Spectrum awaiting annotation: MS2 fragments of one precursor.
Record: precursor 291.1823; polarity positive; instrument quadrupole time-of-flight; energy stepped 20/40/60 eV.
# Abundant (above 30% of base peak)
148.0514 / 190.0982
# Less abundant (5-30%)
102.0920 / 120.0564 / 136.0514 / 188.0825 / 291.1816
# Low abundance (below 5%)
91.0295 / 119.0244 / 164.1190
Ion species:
[M+H]+
Formula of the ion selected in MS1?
C15H23N4O2+
Predicted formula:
C15H22N4O2
Degree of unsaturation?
7
Annotation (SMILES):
O=C(Nc1cccnc1N1CCCC1)N1CCCC1CO
